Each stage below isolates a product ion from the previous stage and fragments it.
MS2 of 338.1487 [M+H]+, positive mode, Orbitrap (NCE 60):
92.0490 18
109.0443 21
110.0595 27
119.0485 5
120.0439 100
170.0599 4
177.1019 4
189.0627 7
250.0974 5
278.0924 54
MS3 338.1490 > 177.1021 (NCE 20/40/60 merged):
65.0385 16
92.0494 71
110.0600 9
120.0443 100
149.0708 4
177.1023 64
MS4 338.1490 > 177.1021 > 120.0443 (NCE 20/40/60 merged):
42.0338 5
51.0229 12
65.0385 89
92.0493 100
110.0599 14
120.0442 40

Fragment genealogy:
C19H20N3O3+ -(C9H7NO2)-> C10H13N2O+ -(C3H7N)-> C7H6NO+
{"formula": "C19H19N3O3", "smiles": "Cc1ccc(C(=O)NCCCNc2cc(=O)oc3ccccc23)cn1"}
